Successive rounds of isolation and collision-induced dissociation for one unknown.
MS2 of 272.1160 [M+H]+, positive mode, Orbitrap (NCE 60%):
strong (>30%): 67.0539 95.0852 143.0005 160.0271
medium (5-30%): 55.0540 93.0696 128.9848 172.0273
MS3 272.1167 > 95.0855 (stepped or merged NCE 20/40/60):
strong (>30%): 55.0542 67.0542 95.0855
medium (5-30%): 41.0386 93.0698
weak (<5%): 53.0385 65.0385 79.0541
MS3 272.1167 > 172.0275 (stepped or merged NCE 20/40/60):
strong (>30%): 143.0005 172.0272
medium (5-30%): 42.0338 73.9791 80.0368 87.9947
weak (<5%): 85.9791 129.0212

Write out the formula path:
C12H19ClN3O2+ -(C5H8ClN3O2)-> C7H11+
C12H19ClN3O2+ -(C6H12O)-> C6H7ClN3O+
Composition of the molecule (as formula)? C12H18ClN3O2
Canonical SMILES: COc1ncc(Cl)c(NCC2(O)CCCCC2)n1
